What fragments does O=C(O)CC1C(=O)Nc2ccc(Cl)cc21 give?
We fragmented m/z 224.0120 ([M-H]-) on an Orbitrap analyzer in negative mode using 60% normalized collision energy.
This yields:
m/e	41.003	41.998	126.011	142.029	144.045	150.011	164.998	178.006	180.022
I(rel)	20	36	14	24	71	41	100	64	75
ion	C2HO-	CNO-	C6H5ClN-	C9H4NO-	C9H6NO-	C8H5ClN-	C8H4ClNO-	C9H5ClNO-	C9H7ClNO-
